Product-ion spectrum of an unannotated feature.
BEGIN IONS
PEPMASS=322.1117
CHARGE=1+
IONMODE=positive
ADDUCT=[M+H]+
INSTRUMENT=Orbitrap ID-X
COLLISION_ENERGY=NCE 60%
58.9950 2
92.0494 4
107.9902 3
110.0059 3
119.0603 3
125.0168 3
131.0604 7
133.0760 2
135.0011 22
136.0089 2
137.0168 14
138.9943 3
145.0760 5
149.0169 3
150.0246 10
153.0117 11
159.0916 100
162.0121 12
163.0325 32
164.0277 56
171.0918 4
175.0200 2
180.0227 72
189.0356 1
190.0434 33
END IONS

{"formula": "C17H15N5S", "smiles": "c1ccc2c(c1)nc(C)n2C1CN(c2nc3cnccc3s2)C1"}
